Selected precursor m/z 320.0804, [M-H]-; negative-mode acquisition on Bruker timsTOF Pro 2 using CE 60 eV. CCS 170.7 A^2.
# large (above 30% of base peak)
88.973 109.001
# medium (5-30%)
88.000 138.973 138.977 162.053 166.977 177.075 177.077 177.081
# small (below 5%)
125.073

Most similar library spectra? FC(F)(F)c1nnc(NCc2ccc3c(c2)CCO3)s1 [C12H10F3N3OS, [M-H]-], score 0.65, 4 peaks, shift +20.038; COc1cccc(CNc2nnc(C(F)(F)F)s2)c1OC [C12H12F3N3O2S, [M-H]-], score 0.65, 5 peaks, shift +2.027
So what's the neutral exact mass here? 321.0871
Possible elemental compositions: C11H14F3N5OS (+1.7 ppm), C9H19F3N3O2PS (-3.4 ppm), C12H17ClFN3O4 (-4.6 ppm), C13H15ClF3N3O (+6.5 ppm), C11H9F2N9O (-6.7 ppm); 64 CHNOPSFCl formulas within 10 ppm
Candidate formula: C11H14F3N5OS
Which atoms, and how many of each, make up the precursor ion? C11H13F3N5OS-
Annotation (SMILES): CCc1nn(C)c(OC)c1CNc1nnc(C(F)(F)F)s1
